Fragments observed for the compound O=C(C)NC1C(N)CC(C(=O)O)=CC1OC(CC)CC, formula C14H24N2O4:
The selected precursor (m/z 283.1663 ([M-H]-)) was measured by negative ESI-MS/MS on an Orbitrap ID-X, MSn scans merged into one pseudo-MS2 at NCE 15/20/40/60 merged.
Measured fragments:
58.0295 <60> [C2H4NO-] 92.0503 <70> [C6H6N-] 136.0400 <61> [C7H6NO2-] 151.0872 <69> [C8H11N2O-] 195.0769 <100> [C9H11N2O3-] 207.1021 <77> [C12H15O3-]
224.1286 <52> [C12H18NO3-] 283.1654 <65> [C14H23N2O4-]
